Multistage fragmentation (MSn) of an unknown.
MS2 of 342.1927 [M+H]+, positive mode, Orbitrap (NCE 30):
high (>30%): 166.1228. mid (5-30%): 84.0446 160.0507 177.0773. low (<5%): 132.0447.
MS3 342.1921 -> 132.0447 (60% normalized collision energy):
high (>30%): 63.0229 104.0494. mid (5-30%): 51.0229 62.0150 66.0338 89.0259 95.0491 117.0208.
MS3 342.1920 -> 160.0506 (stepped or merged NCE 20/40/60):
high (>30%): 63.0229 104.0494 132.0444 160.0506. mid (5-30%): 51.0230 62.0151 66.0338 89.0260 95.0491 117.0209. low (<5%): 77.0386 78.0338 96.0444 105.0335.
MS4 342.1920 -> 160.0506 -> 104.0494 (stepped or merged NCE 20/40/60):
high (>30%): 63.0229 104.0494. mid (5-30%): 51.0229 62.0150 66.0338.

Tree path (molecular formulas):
C18H24N5O2+ -(C10H18N2O)-> C8H6N3O+ -(CN2O)-> C7H6N+
formula	C18H23N5O2
smiles	Cn1nnc2cc(C(=O)NC3CC(=O)N(C4CCCCC4)C3)ccc21
